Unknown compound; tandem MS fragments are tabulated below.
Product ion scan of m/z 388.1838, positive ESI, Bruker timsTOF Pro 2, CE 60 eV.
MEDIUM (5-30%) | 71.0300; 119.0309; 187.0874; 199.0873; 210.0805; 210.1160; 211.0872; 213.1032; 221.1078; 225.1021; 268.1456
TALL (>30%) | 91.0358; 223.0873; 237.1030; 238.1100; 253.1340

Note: [M+H]+ assumed; M = 388.1838 - 1.0073 = 387.1765 Da.
There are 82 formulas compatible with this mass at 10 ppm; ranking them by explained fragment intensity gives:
C21H23F2N3O2 +1.8 ppm, 100%
C19H28F2NO3P -2.5 ppm, 100%
C20H28ClF2NO2 -2.9 ppm, 100%
C13H22FN9O4 -3.5 ppm, 100%
C16H24ClF2N7 +4.0 ppm, 97%
Spectrum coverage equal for C21H23F2N3O2 and C13H22FN9O4. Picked C21H23F2N3O2, +1.8 ppm, RDBE 11.
Main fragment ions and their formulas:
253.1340 C16H17N2O+, loss of C5H7F2NO
238.1100 C15H14N2O+, loss of C6H10F2NO
225.1021 C14H13N2O+, loss of C7H11F2NO
119.0309 C5H5F2O+, loss of C16H19N3O
91.0358 C4H5F2+, loss of C17H19N3O2
The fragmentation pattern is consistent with COc1ccccc1-c1ccnc(C2CCN(C(=O)C3CC3C(F)F)CC2)n1, formula C21H23F2N3O2.
